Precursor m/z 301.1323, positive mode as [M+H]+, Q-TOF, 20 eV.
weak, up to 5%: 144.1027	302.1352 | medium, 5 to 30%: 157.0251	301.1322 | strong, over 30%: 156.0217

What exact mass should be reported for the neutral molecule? 300.1241. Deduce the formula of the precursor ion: C14H22ClN2O3+. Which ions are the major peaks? 156.0217 C7H7ClNO+. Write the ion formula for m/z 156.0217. C7H7ClNO+. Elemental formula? C14H21ClN2O3. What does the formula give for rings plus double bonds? 5. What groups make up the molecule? alcohol, methoxy, tertiary amine, pyridine, morpholine, aryl chloride. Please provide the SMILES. COc1ncc(CN2CC(CO)OC(C)(C)C2)cc1Cl.
